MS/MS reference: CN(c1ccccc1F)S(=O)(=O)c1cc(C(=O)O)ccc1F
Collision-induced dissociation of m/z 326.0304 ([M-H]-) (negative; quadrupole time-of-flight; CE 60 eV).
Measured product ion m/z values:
124.0572 Th, 100 [C7H7FN-];
94.0231 Th, 51;
95.0307 Th, 20 [C6H4F-];
73.0085 Th, 5 [C6H-];
75.0245 Th, 3 [C6H3-];
110.0166 Th, 2
CCS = 169.3
